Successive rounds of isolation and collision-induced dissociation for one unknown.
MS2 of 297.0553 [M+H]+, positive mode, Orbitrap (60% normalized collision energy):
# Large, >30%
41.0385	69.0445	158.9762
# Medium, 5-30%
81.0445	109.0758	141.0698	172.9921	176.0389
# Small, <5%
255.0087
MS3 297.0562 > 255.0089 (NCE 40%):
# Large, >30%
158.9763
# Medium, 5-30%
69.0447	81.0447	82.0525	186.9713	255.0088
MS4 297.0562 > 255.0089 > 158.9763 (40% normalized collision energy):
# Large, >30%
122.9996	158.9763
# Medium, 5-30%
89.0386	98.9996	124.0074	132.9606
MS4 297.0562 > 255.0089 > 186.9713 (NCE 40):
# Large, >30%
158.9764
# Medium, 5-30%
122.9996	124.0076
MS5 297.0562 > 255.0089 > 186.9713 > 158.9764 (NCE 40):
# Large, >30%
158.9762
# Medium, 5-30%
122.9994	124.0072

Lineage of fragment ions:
C14H15Cl2N2O+ -(C3H6)-> C11H9Cl2N2O+ -(C4H4N2O)-> C7H5Cl2+
C14H15Cl2N2O+ -(C3H6)-> C11H9Cl2N2O+ -(C3H4N2)-> C8H5Cl2O+ -(CO)-> C7H5Cl2+
1. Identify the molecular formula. C14H14Cl2N2O
2. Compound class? Benzenoids > Benzene and substituted derivatives > Benzylethers
3. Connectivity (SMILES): C=CCOC(Cn1ccnc1)c1ccc(Cl)cc1Cl
4. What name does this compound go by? Enilconazole
5. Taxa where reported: Ganoderma lucidum
